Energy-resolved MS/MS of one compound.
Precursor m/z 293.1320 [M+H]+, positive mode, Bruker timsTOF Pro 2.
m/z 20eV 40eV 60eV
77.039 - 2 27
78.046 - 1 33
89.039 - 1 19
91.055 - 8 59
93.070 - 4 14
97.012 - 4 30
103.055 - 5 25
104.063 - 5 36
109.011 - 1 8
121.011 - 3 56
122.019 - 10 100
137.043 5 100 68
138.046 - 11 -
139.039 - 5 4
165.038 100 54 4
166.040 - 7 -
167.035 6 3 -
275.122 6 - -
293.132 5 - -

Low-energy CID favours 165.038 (C9H9OS+), whereas high-energy CID favours 122.019 (C7H6S+).
Annotated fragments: 165.038 C9H9OS+; 137.043 C8H9S+; 122.019 C7H6S+; 121.011 C7H5S+; 103.055 C8H7+; 93.070 C7H9+; 91.055 C7H7+; 89.039 C7H5+
State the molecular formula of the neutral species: C15H20N2O2S
SMILES: C1(=O)NCCCCC1NC(=O)c1cc(SC)ccc1C
